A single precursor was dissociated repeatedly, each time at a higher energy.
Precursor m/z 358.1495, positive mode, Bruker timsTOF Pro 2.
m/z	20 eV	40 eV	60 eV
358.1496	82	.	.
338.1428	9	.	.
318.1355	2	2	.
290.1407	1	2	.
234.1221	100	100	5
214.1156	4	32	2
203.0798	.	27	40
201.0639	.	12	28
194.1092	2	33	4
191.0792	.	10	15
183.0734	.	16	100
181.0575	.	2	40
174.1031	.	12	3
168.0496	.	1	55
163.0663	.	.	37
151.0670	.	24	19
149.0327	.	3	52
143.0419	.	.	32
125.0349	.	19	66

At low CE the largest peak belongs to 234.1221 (C10H15F3N3+); by high CE, 183.0734 (C9H9F2N2+) is largest.
1. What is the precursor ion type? [M+H]+
2. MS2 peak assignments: 234.1221 C10H15F3N3+; 203.0798 C9H10F3N2+; 201.0639 C9H8F3N2+; 194.1092 C10H13FN3+; 191.0792 C8H10F3N2+; 183.0734 C9H9F2N2+; 181.0575 C9H7F2N2+; 174.1031 C10H12N3+
3. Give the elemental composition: C15H18F3N5O2
4. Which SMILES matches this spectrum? Cc1conc1NC(=O)N(C)CC1CCc2nc(C(F)(F)F)cn2C1
